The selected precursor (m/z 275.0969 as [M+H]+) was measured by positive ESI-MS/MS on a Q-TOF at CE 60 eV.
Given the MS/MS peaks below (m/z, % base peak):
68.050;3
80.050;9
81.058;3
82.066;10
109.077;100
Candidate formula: C13H14N4OS
Suggested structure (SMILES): Cc1cn(C)nc1Cn1cnc2c(C)csc2c1=O
